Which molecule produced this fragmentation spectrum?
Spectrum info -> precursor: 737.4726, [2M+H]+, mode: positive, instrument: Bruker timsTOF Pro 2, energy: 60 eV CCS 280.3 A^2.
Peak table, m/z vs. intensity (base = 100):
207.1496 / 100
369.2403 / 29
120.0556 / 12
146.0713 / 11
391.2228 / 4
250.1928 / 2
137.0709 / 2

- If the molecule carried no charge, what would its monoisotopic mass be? 368.2325
- Precursor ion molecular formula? C40H57N12O2+
- What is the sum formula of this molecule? C20H28N6O
- Total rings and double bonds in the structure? 10
- Name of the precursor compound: 1-(3-methylbutyl)-5-(propan-2-yl)-N-(1-{[1,2,4]triazolo[4,3-a]pyridin-3-yl}ethyl)-1H-pyrazole-4-carboxamide
- Give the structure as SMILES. O=C(NC(C)c1nnc2ccccn12)c1cnn(CCC(C)C)c1C(C)C
